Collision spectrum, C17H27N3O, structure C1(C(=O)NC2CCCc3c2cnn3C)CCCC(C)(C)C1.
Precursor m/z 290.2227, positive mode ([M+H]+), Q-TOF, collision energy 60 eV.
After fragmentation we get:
abundant [above 30% of base peak]	94.0656 / 135.0920
less abundant [5-30%]	77.0392 / 91.0546 / 93.0577 / 106.0657 / 108.0813 / 118.0626 / 119.0611 / 120.0683 / 133.0764
CCS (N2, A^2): 181.8
